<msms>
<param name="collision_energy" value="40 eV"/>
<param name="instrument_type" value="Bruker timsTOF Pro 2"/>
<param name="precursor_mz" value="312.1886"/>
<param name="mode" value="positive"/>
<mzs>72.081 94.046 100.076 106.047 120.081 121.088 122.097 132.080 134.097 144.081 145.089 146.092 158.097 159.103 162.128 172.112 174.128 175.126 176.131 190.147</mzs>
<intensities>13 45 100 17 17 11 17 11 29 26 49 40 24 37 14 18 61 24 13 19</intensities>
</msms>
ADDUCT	[M+H]+
FORMULA	C16H23F2N3O
SMILES	CCC1CN(C)c2ccccc2CN1C(=O)C(N)CC(F)F
